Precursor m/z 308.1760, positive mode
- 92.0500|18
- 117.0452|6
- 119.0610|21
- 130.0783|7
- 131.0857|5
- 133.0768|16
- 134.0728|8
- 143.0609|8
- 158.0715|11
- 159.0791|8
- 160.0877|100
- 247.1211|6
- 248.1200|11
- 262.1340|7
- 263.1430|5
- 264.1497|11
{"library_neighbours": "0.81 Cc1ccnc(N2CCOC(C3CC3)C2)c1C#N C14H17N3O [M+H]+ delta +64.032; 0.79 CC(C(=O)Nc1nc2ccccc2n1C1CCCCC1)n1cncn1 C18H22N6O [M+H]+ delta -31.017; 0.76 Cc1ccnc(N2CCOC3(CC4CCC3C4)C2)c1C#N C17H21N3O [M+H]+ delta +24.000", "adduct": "[M+H]+", "formula": "C19H21N3O", "precursor_ion": "C19H22N3O+", "groups": "nitrile, benzene ring, pyridine, morpholine", "smiles": "c1(C)cc(C)ccc1C1CN(c2nc(C)ccc2C#N)CCO1", "instrument": "Bruker timsTOF Pro 2", "collision_energy": "40 eV", "ccs": "172.8"}
